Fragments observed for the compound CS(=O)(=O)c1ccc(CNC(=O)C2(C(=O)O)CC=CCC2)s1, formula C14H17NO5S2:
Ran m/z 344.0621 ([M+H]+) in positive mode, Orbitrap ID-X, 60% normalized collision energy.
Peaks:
- Large [above 30% of base peak]: 113.005
- Medium [5-30%]: 62.990 [CH3OS+], 79.054 [C6H7+], 81.070 [C6H9+], 85.010 [C4H5S+]
- Small [below 5%]: 84.002 [C4H4S+], 111.997, 174.988 [C6H7O2S2+]
